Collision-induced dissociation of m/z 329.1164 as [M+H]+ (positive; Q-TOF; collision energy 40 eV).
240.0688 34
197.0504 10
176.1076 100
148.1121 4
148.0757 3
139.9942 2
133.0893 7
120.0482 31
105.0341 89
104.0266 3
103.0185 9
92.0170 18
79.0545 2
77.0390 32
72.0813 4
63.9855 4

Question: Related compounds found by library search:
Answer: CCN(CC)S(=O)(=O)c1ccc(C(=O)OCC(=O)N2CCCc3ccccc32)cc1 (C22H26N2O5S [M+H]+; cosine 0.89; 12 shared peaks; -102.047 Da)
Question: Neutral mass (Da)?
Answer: 328.1093
Question: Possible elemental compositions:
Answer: C14H20N2O5S (-0.5 ppm), C9H21ClN6O3S (+2.1 ppm), C13H18FN4O3P (-2.8 ppm), C10H14ClFN10 (+4.8 ppm), C18H20N2S2 (+7.1 ppm); 68 CHNOPSFCl formulas within 10 ppm
Question: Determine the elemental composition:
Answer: C14H20N2O5S
Question: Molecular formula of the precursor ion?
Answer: C14H21N2O5S+
Question: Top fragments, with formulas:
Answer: 240.0688 C11H14NO3S+; 197.0504 C9H11NO2S+; 120.0482 C4H10NOS+; 105.0341 C7H5O+; 103.0185 C7H3O+; 92.0170 C2H6NOS+; 77.0390 C6H5+; 72.0813 C4H10N+
Question: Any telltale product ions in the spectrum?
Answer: 105.0341 = benzoyl, 77.0390 = phenyl
Question: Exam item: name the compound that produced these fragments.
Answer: methyl 2-{[4-(diethylsulfamoyl)phenyl]formamido}acetate
Question: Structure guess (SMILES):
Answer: CCN(CC)S(=O)(=O)c1ccc(C(=O)NCC(=O)OC)cc1
